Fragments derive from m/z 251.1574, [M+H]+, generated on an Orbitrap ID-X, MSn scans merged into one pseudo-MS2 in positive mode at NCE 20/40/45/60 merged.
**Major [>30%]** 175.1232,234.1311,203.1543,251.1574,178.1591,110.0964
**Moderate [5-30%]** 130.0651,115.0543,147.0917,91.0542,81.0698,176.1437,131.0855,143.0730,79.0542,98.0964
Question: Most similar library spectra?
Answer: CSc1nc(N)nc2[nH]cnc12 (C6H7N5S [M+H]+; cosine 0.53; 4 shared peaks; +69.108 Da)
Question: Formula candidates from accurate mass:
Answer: C13H24ClFO (+0.6 ppm), C14H22N2S (-1.0 ppm), C12H24FO2P (+1.3 ppm); 4 CHNOPSFCl formulas within 5 ppm
Question: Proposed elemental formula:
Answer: C14H22N2S
Question: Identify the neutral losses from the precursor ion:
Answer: H3N (ammonia) to 234.1311, CH4S (methanethiol) to 203.1543
Question: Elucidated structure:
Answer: C1CCCC2=C1C1(CCCCC1)N=C(SC)N2
